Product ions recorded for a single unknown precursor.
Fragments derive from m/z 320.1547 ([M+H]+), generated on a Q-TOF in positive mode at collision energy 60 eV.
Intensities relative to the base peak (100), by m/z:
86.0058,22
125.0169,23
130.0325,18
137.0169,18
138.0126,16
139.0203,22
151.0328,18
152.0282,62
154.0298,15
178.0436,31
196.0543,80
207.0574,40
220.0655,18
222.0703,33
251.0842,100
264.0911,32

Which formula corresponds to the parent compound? C15H21N5OS. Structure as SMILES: CC1(C)CCc2nnc(-c3csc(N4CCOCC4)n3)n2C1.
